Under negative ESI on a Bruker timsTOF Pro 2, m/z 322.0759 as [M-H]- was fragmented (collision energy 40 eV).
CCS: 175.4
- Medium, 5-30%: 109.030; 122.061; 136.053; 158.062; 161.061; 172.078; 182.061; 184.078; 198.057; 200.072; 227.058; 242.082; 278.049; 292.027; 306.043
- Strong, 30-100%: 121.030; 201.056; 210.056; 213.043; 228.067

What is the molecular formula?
C15H17NO5S
Can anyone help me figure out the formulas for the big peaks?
306.043 C14H12NO5S-; 278.049 C13H12NO4S-; 136.053 C8H8O2-; 122.061 C7H8NO-; 121.030 C7H5O2-
Please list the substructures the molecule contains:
phenol; methoxy; aniline nitrogen; sulfonamide; benzene ring
Annotation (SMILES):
COc1ccc(S(=O)(=O)Nc2ccc(C)c(O)c2)cc1OC
Q: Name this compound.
N-(3-hydroxy-4-methylphenyl)-3,4-dimethoxybenzene-1-sulfonamide
